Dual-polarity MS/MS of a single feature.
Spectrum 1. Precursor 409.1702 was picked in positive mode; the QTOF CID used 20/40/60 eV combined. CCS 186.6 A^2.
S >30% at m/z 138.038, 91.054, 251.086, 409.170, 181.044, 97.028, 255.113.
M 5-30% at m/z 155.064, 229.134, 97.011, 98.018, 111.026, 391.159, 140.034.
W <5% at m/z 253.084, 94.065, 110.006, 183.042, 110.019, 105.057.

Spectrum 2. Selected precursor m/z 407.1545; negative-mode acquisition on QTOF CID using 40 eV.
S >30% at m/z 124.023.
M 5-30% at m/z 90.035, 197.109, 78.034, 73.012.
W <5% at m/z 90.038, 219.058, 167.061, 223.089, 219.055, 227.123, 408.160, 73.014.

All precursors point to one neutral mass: 408.1629 from 409.1702 as [M+H]+; 408.1618 from 407.1545 as [M-H]-.
1. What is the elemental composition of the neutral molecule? C22H24N4O2S
2. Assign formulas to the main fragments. from the [M+H]+ precursor, 255.113 C15H15N2O2+; 181.044 C8H9N2OS+; 138.038 C7H8NS+; 97.028 C5H5O2+; 91.054 C7H7+
3. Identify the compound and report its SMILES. O=C(NCc1nc(C2CC2)cs1)C1CCOC1c1cnn(Cc2ccccc2)c1
